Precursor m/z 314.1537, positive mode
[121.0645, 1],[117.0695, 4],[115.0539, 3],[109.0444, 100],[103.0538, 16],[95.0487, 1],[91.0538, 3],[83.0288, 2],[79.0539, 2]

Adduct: [M+H]+
Formula: C19H20FNO2
Fragments: 117.0695 C9H9+, 115.0539 C9H7+, 109.0444 C7H6F+, 103.0538 C8H7+
Diagnostic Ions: 109.0444 = fluorobenzyl, 91.0538 = benzyl/tropylium
Groups: amide; alcohol; benzene ring; aryl fluoride
Smiles: O=C(C(CO)c1ccccc1)N(Cc1ccccc1F)C1CC1
Instrument: Orbitrap ID-X
Collision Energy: 60% (normalized)
